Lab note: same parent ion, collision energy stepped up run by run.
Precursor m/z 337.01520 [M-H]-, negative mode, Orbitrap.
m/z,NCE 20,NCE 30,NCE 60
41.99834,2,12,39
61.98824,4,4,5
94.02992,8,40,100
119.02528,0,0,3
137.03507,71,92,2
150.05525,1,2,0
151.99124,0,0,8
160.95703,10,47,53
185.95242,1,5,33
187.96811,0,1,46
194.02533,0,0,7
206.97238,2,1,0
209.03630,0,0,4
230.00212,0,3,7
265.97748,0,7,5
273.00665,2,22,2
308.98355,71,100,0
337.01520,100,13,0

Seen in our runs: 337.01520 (C15H11Cl2N2O3-) tops the low-energy scan, 94.02992 (C5H4NO-) tops the high-energy scan.
Q: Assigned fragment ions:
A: 308.98355 C13H7Cl2N2O3-, 273.00665 C13H6ClN2O3-, 187.96811 C7H4Cl2NO-, 185.95242 C7H2Cl2NO-, 160.95703 C6H3Cl2O-, 137.03507 C6H5N2O2-, 94.02992 C5H4NO-, 41.99834 CNO-
Q: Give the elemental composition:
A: C15H12Cl2N2O3
Q: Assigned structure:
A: O=C(NC1CCOc2c1ccc(Cl)c2Cl)c1cccc(=O)[nH]1
